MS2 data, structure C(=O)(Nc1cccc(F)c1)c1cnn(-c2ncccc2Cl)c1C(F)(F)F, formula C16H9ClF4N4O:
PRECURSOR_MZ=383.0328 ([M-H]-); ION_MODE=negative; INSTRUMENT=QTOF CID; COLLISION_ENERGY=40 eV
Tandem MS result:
# Intense
127.007	205.993 [C9H2ClFN3-]	210.028 [C9H3F3N3-]	236.007 [C10HF3N3O-]	271.983 [C10H2ClF3N3O-]
# Moderate
110.041 [C6H5FN-]	208.013	238.023 [C10H3F3N3O-]
